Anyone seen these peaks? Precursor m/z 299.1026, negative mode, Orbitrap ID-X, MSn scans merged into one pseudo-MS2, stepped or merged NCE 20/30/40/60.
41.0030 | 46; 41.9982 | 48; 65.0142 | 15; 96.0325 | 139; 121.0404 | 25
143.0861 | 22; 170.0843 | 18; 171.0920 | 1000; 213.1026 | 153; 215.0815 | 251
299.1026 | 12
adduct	[M-H]-
formula	C16H16N2O4
fragments	41.9982 CNO-
diagnostic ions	41.9982 = cyanate
smiles	CC(=NNC(=O)c1cccc(C)c1)c1c(O)cc(C)oc1=O
